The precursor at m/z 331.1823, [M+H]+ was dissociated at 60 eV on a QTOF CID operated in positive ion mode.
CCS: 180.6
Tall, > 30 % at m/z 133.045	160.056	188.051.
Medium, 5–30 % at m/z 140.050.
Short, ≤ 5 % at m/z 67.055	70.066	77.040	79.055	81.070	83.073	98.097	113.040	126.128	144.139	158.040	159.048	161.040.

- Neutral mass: 330.1744
- Calculated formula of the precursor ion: C19H24FN2O2+
- Dominant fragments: 188.051 C11H7FNO+; 160.056 C10H7FN+; 159.048 C10H6FN+; 126.128 C8H16N+
- Product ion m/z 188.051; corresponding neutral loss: C8H17NO
- Which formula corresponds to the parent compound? C19H23FN2O2
- Identify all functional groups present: amide, alcohol, benzene ring, pyrrolidine, aryl fluoride
- Elucidated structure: CCCC1(CO)CCN(C(=O)c2c[nH]cc2-c2ccc(F)cc2)C1
- Substance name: {1-[4-(4-fluorophenyl)-1H-pyrrole-3-carbonyl]-3-propylpyrrolidin-3-yl}methanol
